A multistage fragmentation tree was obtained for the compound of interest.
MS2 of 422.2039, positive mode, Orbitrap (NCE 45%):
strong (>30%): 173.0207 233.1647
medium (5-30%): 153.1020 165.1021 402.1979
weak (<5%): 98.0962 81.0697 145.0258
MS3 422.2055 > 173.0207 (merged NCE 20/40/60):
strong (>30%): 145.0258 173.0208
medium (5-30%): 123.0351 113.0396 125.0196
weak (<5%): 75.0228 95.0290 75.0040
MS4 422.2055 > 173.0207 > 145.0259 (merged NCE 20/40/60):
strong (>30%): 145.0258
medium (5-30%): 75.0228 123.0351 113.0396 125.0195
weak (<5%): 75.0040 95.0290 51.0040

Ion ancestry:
C22H27F3N3O2+ -(C14H23N3O)-> C8H4F3O+ -(CO)-> C7H4F3+
Anyone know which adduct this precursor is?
[M+H]+
Which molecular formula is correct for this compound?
C22H26F3N3O2
Suggested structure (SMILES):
CC(C)(C)c1ccc(=O)n(CC2CCN(C(=O)c3ccccc3C(F)(F)F)CC2)n1
